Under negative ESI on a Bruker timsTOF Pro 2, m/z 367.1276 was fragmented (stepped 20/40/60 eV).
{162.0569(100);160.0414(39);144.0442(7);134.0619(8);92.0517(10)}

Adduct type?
[M-H-H2O]-
Neutral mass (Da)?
386.1442
Possible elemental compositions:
C19H17F3N6 (-3.2 ppm), C21H20F2N2O3 (+3.2 ppm), C13H25ClF2N6OS (-3.3 ppm), C26H23ClO (+4.4 ppm), C13H19F5N6O2 (-9.1 ppm); 116 CHNOPSFCl formulas within 10 ppm
What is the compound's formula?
C21H20F2N2O3
Structure, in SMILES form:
O=C(C1CCCN1C(=O)c1ccccc1OC(F)F)N1CCc2ccccc21
